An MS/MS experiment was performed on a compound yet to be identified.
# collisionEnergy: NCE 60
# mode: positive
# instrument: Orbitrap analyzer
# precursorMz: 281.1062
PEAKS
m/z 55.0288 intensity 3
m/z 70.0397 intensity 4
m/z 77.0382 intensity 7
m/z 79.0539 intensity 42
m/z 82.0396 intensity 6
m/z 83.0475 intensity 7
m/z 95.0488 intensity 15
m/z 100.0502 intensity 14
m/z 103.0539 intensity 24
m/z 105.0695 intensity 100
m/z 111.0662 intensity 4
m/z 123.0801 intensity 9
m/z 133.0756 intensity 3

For [M+H]+ the neutral molecule weighs 281.1062 - 1.0073 = 280.0989.
Candidates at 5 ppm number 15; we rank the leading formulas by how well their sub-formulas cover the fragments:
C12H16N4O2S -1.7 ppm, 100%
C9H14F2N4O4 +2.2 ppm, 89%
C14H17ClN2O2 +3.8 ppm, 85%
C13H17N2O3P +4.4 ppm, 85%
C10H10F2N8 -2.6 ppm, 84%
Chosen: C12H16N4O2S. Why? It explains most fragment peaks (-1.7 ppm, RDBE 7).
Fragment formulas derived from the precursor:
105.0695 C8H9+, loss of C4H8N4O2S
103.0539 C8H7+, loss of C4H10N4O2S
83.0475 C3H5N3+, loss of C9H12NO2S
82.0396 C3H4N3+, loss of C9H13NO2S
77.0382 C6H5+, loss of C6H12N4O2S; phenyl
Assign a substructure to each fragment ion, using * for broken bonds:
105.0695 *c1ccc(C)cc1C
103.0539 *c1ccc(C)cc1C
83.0475 *Cc1ncn[nH]1
82.0396 *Cc1ncn[nH]1
ID: C(c1ncn[nH]1)N(C)S(=O)(=O)c1ccc(C)cc1C  FORMULA: C12H16N4O2S
